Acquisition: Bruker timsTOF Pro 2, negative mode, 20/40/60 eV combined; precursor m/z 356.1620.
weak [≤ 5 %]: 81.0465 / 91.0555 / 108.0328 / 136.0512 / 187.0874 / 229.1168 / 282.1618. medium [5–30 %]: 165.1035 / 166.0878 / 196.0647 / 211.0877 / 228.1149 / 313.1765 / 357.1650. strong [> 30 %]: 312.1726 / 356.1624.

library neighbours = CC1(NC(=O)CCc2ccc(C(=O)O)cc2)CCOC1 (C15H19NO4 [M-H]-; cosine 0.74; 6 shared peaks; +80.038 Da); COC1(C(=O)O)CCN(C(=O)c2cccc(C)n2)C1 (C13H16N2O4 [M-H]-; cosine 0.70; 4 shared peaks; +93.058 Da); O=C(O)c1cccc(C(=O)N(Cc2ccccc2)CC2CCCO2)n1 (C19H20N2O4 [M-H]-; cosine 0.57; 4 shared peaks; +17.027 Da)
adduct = [M-H]-
candidate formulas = C12H23N9O2S (-0.7 ppm), C19H23N3O4 (+1.2 ppm), C14H32ClN3OS2 (+4.9 ppm), C14H29F2N3OS2 (-7.7 ppm); 54 CHNOPSFCl formulas within 10 ppm
formula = C19H23N3O4
fragments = 312.1726 C18H22N3O2-, 228.1149 C13H14N3O-, 166.0878 C9H12NO2-
smiles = Cc1c(C(=O)N(CC(=O)O)Cc2ccccc2)cnn1C1CCOCC1
name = 2-{N-benzyl-1-[5-methyl-1-(oxan-4-yl)-1H-pyrazol-4-yl]formamido}acetic acid
